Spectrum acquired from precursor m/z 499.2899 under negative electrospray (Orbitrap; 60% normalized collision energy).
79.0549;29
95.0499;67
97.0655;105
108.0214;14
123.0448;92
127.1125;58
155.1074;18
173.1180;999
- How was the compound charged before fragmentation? [M-H]-
- Which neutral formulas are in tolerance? C20H45N4O8P (-0.6 ppm), C26H44O9 (-2.7 ppm), C16H41N10O6P (+4.7 ppm); 69 CHNOPSFCl formulas within 5 ppm
- What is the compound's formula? C26H44O9
- Determine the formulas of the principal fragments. 173.1180 C9H17O3-, 127.1125 C8H15O-, 123.0448 C7H7O2-, 97.0655 C6H9O-, 95.0499 C6H7O-
- Which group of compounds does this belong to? Fatty acids and conjugates
- Where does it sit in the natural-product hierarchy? Polyketides > Linear polyketides > Open-chain polyketides
- Identity: Mupirocin
- In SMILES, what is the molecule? CC(=CC(=O)OCCCCCCCCC(=O)O)CC1OCC(CC2OC2C(C)C(C)O)C(O)C1O
- Dominant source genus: Pseudomonas
